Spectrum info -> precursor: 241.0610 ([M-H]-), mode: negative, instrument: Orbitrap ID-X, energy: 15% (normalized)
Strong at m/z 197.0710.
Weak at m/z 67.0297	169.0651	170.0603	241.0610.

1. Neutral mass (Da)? 242.0691
2. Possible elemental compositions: C8H19ClN2S2 (+1.9 ppm), C11H12F2N2S (-2.7 ppm), C13H10N2O3 (-3.6 ppm); 11 CHNOPSFCl formulas within 5 ppm
3. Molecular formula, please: C13H10N2O3
4. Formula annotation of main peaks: 197.0710 C12H9N2O-
5. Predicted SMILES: O=C(O)c1oc2ccccc2c1Cn1cccn1
